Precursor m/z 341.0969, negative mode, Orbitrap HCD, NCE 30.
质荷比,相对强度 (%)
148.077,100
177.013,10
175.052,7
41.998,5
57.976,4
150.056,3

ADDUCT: [M-H]-
FORMULA: C18H18N2O3S
FRAGMENTS: 177.013 C8H5N2OS-; 150.056 C8H8NO2-; 148.077 C9H10NO-; 57.976 CNS-; 41.998 CNO-
DIAGNOSTIC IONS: 41.998 = cyanate
SMILES: COC(=O)c1ccccc1NC(=S)NC(=O)CCc1ccccc1
